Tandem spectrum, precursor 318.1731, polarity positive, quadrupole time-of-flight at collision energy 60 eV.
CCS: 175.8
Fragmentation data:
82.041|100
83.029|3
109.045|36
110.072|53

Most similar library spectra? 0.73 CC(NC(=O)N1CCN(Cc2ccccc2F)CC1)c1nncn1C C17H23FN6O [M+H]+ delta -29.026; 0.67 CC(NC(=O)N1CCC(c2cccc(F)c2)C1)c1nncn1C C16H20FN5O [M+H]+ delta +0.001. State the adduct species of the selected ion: [M+H]+. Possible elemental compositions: C18H24ClN3 (-0.2 ppm), C16H20FN5O (+2.0 ppm), C15H25ClFN3O (-3.8 ppm), C11H23N7O2S (+7.7 ppm), C9H25FN5O4P (+9.5 ppm); 24 CHNOPSFCl formulas within 10 ppm. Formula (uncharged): C16H20FN5O. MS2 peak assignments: 110.072 C5H8N3+; 109.045 C7H6F+; 82.041 C3H4N3+. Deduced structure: c1nn(CC)nc1CNC1CCN(Cc2ccc(F)cc2)C1=O.
